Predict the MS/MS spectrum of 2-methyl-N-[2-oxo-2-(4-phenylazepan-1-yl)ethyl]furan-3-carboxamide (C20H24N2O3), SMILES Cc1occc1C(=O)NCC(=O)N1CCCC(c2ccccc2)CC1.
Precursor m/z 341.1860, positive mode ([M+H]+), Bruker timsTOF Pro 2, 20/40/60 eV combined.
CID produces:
# m/z, intensidad, asignación
91.0548, 7, C7H7+
105.0705, 2, C8H9+
109.0288, 73, C6H5O2+
117.0703, 4, C9H9+
131.0859, 3, C10H11+
138.0555, 5, C7H8NO2+
166.0504, 11, C8H8NO3+
176.1441, 100, C12H18N+
341.1865, 4, C20H25N2O3+
